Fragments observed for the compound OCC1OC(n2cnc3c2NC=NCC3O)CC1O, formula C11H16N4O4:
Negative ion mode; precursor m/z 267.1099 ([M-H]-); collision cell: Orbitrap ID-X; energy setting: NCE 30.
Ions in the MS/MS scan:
133.0518|0.146
151.0624|1.000
177.0781|0.098
